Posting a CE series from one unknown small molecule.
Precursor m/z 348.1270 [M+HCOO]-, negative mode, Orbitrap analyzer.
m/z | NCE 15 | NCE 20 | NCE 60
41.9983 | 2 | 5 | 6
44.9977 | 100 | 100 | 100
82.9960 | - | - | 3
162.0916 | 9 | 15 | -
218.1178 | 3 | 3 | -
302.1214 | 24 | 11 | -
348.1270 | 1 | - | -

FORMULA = C17H21NO2S
SMILES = CCC(C(=O)NCCC(O)c1cccs1)c1ccccc1
